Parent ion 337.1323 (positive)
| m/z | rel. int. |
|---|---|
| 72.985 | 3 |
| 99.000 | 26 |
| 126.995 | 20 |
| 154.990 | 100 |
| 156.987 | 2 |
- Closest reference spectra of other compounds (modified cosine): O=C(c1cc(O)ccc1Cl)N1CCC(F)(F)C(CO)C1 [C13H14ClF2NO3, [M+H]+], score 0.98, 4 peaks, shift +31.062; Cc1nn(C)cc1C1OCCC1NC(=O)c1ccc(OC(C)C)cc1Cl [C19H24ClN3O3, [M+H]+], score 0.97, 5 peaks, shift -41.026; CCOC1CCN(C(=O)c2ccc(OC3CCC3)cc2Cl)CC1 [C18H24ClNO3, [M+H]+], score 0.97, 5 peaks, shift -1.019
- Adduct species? [M+H]+
- Candidate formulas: C17H21ClN2O3 (+2.8 ppm), C17H21ClF4 (-5.3 ppm), C15H25FO3S2 (+6.3 ppm), C9H18FN8O3P (+8.0 ppm); 66 CHNOPSFCl formulas within 10 ppm
- Formula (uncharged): C17H21ClN2O3
- Key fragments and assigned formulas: 154.990 C7H4ClO2+; 126.995 C6H4ClO+; 99.000 C5H4Cl+
- Going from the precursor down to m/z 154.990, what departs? C10H18N2O
- Any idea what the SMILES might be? CC1NC(=O)CCC1NC(=O)c1ccc(OC2CCC2)cc1Cl
- Record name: 2-chloro-4-cyclobutoxy-N-(2-methyl-6-oxopiperidin-3-yl)benzamide
- Which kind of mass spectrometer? Bruker timsTOF Pro 2
- Which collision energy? 60 eV
- Collision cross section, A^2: 186.1
